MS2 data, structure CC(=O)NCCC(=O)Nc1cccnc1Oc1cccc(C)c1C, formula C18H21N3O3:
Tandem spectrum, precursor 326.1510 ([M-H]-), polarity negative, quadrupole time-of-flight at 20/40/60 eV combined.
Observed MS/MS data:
ABUNDANT, >30%	213.1028 [C13H13N2O-]
LESS ABUNDANT, 5-30%	108.0323 [C5H4N2O-] 121.0663 [C8H9O-]
LOW ABUNDANCE, <5%	106.0656
